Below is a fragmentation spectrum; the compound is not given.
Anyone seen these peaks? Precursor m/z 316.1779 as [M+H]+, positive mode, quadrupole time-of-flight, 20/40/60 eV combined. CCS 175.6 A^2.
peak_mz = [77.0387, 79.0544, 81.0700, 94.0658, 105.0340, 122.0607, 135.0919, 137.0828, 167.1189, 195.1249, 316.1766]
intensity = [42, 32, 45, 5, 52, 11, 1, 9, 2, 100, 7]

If [M+H]+ is correct, the neutral compound is 316.1779 - 1.0073 = 315.1706 Da.
Mass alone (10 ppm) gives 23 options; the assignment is C16H21N5O2, error +3.5 ppm, RDBE 9.
Fragment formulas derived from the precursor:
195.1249 C9H15N4O+, loss of C7H7NO
137.0828 C6H9N4+, loss of C10H13NO2
122.0607 C7H8NO+, loss of C9H14N4O
105.0340 C7H5O+, loss of C9H17N5O; benzoyl
94.0658 C6H8N+, loss of C10H14N4O2
79.0544 C6H7+, loss of C10H15N5O2
77.0387 C6H5+, loss of C10H17N5O2; phenyl
The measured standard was N-{1-[2-(2-methoxyethyl)-2H-1,2,3,4-tetrazol-5-yl]cyclopentyl}benzamide (C16H21N5O2), SMILES COCCn1nnc(C2(NC(=O)c3ccccc3)CCCC2)n1.
